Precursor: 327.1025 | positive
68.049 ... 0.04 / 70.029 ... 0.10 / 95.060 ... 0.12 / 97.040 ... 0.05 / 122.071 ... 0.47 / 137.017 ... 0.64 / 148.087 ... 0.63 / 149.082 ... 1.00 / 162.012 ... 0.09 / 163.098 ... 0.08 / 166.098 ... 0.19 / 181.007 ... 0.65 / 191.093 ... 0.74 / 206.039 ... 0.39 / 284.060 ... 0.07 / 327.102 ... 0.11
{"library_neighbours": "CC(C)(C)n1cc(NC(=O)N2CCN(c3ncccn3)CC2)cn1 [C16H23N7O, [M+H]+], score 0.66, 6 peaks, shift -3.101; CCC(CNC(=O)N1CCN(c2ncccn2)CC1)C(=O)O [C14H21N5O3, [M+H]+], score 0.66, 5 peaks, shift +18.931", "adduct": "[M+H]+", "candidate_formulas": "C15H14N6OS (+0.7 ppm), C7H15F5N6OS (+1.2 ppm), C14H16ClFN4O2 (+2.0 ppm), C20H16F2S (+3.5 ppm), C7H18F3N4O5P (-4.5 ppm); 40 CHNOPSFCl formulas within 5 ppm", "formula": "C15H14N6OS", "precursor_ion": "C15H15N6OS+", "fragments": "191.093 C9H11N4O+, 149.082 C7H9N4+, 148.087 C8H10N3+, 137.017 C6H5N2S+, 122.071 C6H8N3+", "smiles": "C1CN(c2cnccn2)CCN1C(=O)c1nc2cnccc2s1", "instrument": "Orbitrap ID-X", "collision_energy": "45% (normalized)"}
